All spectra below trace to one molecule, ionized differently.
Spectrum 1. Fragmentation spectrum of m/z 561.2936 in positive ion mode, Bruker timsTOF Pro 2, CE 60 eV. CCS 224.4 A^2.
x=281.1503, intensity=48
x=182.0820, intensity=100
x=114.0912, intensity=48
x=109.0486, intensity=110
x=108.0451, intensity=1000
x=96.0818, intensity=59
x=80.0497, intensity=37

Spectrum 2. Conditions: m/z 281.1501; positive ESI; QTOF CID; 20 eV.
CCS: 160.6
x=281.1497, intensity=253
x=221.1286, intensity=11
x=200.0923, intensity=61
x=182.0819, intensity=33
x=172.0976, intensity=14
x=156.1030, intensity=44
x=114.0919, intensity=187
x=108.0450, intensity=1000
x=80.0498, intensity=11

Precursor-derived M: 280.1432 from 561.2936 as [2M+H]+; 280.1428 from 281.1501 as [M+H]+.
Question: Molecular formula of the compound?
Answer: C14H20N2O4
Question: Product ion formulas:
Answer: from the [2M+H]+ precursor, 281.1503 C14H21N2O4+; 182.0820 C9H12NO3+; 114.0912 C6H12NO+; 108.0451 C6H6NO+; 96.0818 C6H10N+
Question: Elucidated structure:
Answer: Cn1cccc1C(=O)N(CCC(=O)O)CC1CCCO1
